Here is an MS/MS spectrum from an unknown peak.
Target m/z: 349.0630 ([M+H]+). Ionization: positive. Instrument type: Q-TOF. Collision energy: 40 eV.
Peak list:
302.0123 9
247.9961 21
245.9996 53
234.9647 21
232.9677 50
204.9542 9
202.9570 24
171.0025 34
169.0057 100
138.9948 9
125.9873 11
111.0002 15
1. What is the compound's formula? C13H17ClN2O5S
2. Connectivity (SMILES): COC(=O)c1ccc(Cl)cc1S(=O)(=O)N(C)CC(=O)N(C)C
3. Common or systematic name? methyl 4-chloro-2-{[(dimethylcarbamoyl)methyl](methyl)sulfamoyl}benzoate
